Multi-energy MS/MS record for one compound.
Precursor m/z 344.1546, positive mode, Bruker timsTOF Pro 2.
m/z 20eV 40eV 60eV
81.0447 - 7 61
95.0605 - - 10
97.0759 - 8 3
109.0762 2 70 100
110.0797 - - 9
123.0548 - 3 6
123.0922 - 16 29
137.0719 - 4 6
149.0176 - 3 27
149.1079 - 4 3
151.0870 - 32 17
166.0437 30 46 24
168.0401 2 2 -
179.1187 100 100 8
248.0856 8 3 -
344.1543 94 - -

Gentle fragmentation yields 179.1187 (C10H15N2O+) as the main ion, while stronger fragmentation makes 109.0762 (C6H9N2+) the main ion.
What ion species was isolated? [M+H]+
Peak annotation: 179.1187 C10H15N2O+; 166.0437 C7H8N3S+; 151.0870 C8H11N2O+; 149.0176 C7H5N2S+; 123.0922 C7H11N2+; 109.0762 C6H9N2+; 81.0447 C4H5N2+
Elemental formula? C17H21N5OS
SMILES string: CCn1cc(C2OCCCC2Nc2ncnc3sc(C)cc23)cn1
